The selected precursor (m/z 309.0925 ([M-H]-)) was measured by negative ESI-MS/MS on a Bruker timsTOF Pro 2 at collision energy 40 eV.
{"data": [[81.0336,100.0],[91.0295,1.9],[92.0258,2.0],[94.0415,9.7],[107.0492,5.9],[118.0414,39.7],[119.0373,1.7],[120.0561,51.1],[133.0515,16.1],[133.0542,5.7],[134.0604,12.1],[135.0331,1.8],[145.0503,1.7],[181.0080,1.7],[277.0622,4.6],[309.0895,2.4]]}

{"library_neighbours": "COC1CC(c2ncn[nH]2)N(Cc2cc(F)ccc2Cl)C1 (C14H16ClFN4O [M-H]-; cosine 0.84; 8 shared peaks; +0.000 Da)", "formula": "C14H16ClFN4O", "smiles": "COC1CC(c2ncn[nH]2)N(Cc2ccc(F)c(Cl)c2)C1"}
